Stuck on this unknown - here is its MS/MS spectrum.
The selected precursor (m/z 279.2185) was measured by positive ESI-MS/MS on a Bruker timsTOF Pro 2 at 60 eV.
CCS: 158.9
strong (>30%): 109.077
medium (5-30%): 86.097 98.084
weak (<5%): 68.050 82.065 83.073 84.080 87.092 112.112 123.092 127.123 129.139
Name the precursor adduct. [M+H]+. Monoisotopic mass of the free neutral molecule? 278.2107. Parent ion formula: C15H27N4O+. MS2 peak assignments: 129.139 C7H17N2+; 109.077 C6H9N2+; 98.084 C5H10N2+; 86.097 C5H12N+; 82.065 C5H8N+. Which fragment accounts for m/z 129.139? C7H17N2+. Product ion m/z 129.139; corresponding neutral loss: C8H10N2O. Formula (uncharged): C15H26N4O. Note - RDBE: 5. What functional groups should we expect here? amide, tertiary amine, piperazine, pyrazole. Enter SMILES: CCC1CN(C)CCN1C(=O)CCc1cnn(C)c1C.
